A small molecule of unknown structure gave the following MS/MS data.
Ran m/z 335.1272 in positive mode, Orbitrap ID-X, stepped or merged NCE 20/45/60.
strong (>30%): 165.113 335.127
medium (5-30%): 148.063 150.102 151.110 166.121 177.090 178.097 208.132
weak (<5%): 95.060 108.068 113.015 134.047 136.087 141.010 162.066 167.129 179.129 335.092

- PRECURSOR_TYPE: [M+H]+
- formula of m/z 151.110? C8H13N3+
- Fragment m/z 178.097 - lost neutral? C7H8ClNO
- Best-fit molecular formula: C16H19ClN4O2
- Calc. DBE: 9
- Substructures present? amide, aniline nitrogen, benzene ring, pyrimidine, aryl chloride
- Identify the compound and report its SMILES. Cc1cc(CNC(=O)COc2ccc(Cl)cc2)nc(N(C)C)n1
